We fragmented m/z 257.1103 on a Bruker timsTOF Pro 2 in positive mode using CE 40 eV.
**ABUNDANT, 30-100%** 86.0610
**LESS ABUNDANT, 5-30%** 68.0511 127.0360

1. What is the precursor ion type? [M+H]+
2. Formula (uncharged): C12H14F2N2O2
3. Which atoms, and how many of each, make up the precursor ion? C12H15F2N2O2+
4. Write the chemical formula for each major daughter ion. 127.0360 C7H5F2+, 86.0610 C4H8NO+, 68.0511 C4H6N+
5. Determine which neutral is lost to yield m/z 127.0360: C5H10N2O2
6. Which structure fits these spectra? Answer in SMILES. O=C(NCc1cc(F)cc(F)c1)C1CC(O)CN1
